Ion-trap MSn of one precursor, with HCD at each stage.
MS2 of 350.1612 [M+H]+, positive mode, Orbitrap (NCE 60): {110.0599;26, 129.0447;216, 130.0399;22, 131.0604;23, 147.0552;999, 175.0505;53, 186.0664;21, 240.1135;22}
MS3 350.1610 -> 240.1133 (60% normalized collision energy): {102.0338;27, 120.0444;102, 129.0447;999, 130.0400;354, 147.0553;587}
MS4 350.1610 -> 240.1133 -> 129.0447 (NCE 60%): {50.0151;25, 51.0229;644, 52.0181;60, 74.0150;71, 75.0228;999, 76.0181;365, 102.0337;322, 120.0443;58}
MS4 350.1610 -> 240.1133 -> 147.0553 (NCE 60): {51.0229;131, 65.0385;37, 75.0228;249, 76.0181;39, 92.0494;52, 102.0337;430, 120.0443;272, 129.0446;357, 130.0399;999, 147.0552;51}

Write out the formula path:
C19H20N5O2+ -(C5H6N2O)-> C14H14N3O+ -(C6H9NO)-> C8H5N2+
C19H20N5O2+ -(C5H6N2O)-> C14H14N3O+ -(C6H7N)-> C8H7N2O+
{"formula": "C19H19N5O2", "smiles": "Cc1ccc(OC2CCCN(C(=O)c3cnc4ccccc4n3)C2)nn1"}
